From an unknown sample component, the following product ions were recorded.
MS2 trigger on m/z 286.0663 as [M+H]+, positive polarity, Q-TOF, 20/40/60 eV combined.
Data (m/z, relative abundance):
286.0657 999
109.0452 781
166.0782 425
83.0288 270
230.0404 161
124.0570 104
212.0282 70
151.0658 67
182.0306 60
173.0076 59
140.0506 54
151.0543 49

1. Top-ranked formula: C11H12FN3O3S
2. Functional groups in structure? aniline nitrogen; sulfonamide; benzene ring; aryl fluoride
3. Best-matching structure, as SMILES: CCc1nc(NS(=O)(=O)c2cc(C)cc(F)c2)no1
